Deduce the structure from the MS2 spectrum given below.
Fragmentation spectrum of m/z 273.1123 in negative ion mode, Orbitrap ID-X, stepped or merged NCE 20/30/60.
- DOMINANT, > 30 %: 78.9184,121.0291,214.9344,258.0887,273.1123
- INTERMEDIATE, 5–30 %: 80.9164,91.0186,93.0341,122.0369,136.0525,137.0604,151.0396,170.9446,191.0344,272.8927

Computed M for [M-H]-: 273.1123 + 1.0073 = 274.1196
11 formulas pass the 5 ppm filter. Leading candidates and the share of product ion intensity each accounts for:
C11H19ClN4O2 -0.3 ppm, 44%
C10H19N4O3P +0.4 ppm, 47%
C9H15FN6O3 +2.2 ppm, 47%
C16H18O4 -3.4 ppm, 62%
C7H20FN4O4P -3.8 ppm, 30%
C16H18O4 is favoured by the fragmentation data (-3.4 ppm; RDBE 8).
Observed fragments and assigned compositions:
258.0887 C15H14O4-, loss of a methyl radical (CH3)
137.0604 C8H9O2-, loss of C8H8O2
136.0525 C8H8O2-, loss of C8H9O2
122.0369 C7H6O2-, loss of C9H11O2
121.0291 C7H5O2-, loss of C9H12O2
93.0341 C6H5O-, loss of C10H12O3
91.0186 C6H3O-, loss of C10H14O3
Everything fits Gigantol, C16H18O4, SMILES COc1cc(O)cc(CCc2ccc(OC)c(O)c2)c1.
Natural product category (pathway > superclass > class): Shikimates and Phenylpropanoids > Stilbenoids > Monomeric stilbenes
Taxonomic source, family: Orchidaceae
